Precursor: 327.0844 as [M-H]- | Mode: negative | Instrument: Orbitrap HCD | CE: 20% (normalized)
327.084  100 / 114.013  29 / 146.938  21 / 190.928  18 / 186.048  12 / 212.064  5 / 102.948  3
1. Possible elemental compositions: C12H14F2N6OS (-0.3 ppm), C13H20Cl2F2N2O (-1.2 ppm), C7H17F4N4O4P (-2.1 ppm), C12H22FO5PS (+2.2 ppm), C8H17ClF4N4O3 (-2.6 ppm); 37 CHNOPSFCl formulas within 5 ppm
2. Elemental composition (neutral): C12H14F2N6OS
3. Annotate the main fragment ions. 212.064 C9H8F2N3O-; 186.048 C7H6F2N3O-; 114.013 C3H4N3S-
4. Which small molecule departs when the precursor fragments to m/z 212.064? C3H5N3S
5. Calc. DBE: 8
6. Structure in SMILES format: Cc1nsc(N2CCN(c3nc(C(F)F)cc(=O)[nH]3)CC2)n1
